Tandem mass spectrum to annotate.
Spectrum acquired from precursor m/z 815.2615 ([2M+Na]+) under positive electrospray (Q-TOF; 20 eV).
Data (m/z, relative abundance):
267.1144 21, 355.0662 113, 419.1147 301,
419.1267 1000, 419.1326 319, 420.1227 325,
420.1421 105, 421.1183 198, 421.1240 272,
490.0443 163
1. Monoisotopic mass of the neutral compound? 396.1353
2. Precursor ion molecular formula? C42H42Cl2N8NaO4+
3. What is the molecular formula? C21H21ClN4O2
4. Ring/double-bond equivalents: 13
5. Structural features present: amide; lactam; benzene ring; imidazole; aryl chloride
6. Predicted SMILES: c12nc(CCC(=O)NC3CCN(c4cccc(Cl)c4)C3=O)[nH]c1cccc2C
7. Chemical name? N-[1-(3-chlorophenyl)-2-oxopyrrolidin-3-yl]-3-(4-methyl-1H-1,3-benzodiazol-2-yl)propanamide
